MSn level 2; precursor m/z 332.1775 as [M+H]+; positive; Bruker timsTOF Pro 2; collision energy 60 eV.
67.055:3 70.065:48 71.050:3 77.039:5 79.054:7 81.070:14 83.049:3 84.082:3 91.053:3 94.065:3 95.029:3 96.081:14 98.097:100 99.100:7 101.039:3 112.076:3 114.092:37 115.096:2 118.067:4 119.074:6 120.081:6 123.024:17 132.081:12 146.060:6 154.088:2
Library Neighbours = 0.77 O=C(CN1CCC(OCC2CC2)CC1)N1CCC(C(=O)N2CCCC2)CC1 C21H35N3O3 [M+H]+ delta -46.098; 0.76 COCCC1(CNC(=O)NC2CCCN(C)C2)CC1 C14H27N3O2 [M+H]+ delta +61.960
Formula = C18H22FN3O2
Precursor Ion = C18H23FN3O2+
Fragments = 114.092 C6H12NO+, 98.097 C6H12N+, 96.081 C6H10N+, 81.070 C6H9+, 70.065 C4H8N+
Groups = tertiary amine, benzene ring, piperidine, aryl fluoride
Smiles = Fc1ccc(-c2nnc(CN3CCC(OCC4CC4)CC3)o2)cc1
